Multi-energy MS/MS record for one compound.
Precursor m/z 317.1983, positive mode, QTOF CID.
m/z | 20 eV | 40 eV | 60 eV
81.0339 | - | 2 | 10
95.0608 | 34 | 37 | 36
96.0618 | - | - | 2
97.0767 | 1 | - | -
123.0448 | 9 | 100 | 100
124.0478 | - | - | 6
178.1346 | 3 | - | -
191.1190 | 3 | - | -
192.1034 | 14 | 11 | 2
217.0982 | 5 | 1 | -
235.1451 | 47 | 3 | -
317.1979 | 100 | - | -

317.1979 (C17H25N4O2+) is most intense at low collision energy but is overtaken by 123.0448 (C7H7O2+) at high collision energy.
How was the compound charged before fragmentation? [M+H]+
Q: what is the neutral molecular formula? C17H24N4O2
Which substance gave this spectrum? 2,5-dimethyl-N-{1-[(1-methyl-1H-imidazol-2-yl)methyl]piperidin-4-yl}furan-3-carboxamide
Any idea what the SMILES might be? Cc1cc(C(=O)NC2CCN(Cc3nccn3C)CC2)c(C)o1
